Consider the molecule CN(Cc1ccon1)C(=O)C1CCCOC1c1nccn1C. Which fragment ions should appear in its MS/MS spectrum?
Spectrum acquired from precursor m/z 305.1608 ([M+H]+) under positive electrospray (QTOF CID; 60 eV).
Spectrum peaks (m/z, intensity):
strong [over 30%]	83.013, 95.061, 109.041, 111.044, 119.061, 120.069, 121.077, 132.069, 133.076, 135.092, 137.072, 147.092
CCS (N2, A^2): 163.5
